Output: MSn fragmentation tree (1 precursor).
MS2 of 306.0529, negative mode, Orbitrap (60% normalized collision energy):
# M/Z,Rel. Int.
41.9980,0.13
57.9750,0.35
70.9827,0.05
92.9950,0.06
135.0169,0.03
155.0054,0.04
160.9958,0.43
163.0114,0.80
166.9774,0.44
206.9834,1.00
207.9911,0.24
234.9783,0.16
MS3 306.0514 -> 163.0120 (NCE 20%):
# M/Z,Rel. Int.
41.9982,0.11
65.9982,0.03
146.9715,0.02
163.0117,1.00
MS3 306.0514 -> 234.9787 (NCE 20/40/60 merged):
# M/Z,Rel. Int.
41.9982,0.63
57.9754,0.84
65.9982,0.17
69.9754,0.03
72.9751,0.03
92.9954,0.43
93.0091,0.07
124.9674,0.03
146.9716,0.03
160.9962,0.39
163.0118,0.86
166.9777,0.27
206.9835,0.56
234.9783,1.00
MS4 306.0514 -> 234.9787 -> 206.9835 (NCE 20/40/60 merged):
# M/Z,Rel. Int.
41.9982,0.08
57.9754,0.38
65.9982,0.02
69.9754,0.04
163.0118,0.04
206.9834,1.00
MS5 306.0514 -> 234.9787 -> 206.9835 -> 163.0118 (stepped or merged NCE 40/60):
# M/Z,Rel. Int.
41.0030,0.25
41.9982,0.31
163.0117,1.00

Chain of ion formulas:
C11H11F3N3O2S- -(C6H9NOS)-> C5H2F3N2O-
Adduct: [M-H]-
Formula: C11H12F3N3O2S
Smiles: O=C(CSc1nc(=O)cc(C(F)(F)F)[nH]1)N1CCCC1
